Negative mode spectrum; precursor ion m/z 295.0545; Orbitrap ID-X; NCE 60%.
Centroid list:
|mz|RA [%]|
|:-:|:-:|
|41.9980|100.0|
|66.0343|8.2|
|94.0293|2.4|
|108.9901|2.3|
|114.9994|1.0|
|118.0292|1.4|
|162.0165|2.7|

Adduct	[M-H]-
Formula	C10H11F3N2O5
Smiles	FC(F)(F)c1cn(C2CC(O)C(CO)O2)c(=O)[nH]c1=O
Name	Trifluridine
